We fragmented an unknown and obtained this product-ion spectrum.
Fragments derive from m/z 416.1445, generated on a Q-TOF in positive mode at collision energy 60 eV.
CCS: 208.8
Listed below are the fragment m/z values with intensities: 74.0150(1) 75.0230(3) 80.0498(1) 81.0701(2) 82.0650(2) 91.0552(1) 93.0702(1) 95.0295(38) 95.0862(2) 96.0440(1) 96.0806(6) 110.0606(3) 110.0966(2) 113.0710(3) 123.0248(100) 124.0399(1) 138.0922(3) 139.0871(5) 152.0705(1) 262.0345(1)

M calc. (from [M+H]+): 416.1445 - 1.0073 = 415.1372 Da
Within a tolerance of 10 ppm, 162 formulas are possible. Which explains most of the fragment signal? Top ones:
C19H16F3N7O +0.9 ppm, 100%
C21H22FN3O3S +1.5 ppm, 100%
C16H17F4N7O2 -1.8 ppm, 100%
C13H18FN9O6 +2.0 ppm, 100%
Equal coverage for C21H22FN3O3S and C19H16F3N7O in the MS/MS; the formula we report is C21H22FN3O3S (+1.5 ppm, RDBE 12).
Working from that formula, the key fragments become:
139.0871 C7H11N2O+, loss of C14H12FNO2S
123.0248 C7H4FO+, loss of C14H19N3O2S
110.0606 C6H8NO+, loss of C15H15FN2O2S
96.0806 C6H10N+, loss of C15H13FN2O3S
95.0295 C6H4F+, loss of C15H19N3O3S
Q: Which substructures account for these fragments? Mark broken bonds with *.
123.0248 *C(=O)c1cccc(F)c1
95.0295 *c1cccc(F)c1
The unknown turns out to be 3-fluoro-N-(4-methyl-5-{3-oxo-2,8-diazaspiro[4.5]decane-8-carbonyl}thiophen-2-yl)benzamide; its formula is C21H22FN3O3S and its SMILES is Cc1cc(NC(=O)c2cccc(F)c2)sc1C(=O)N1CCC2(CC1)CNC(=O)C2.
